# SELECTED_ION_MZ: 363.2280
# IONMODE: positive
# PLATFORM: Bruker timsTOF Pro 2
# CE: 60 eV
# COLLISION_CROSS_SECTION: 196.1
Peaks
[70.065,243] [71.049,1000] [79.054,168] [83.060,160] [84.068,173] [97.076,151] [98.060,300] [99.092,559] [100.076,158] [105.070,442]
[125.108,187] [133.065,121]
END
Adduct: [M+H]+
Neutral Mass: 362.2206
Precursor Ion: C20H31N2O4+
Fragments: 105.070 C8H9+; 99.092 C5H11N2+; 98.060 C5H8NO+; 71.049 C4H7O+; 70.065 C4H8N+
Formula: C20H30N2O4
Rdbe: 7
Groups: amide, alcohol, tertiary amine, benzene ring, piperazine
Smiles: CCc1ccc(OCC(O)CN2CCN(C(=O)C3CCCO3)CC2)cc1
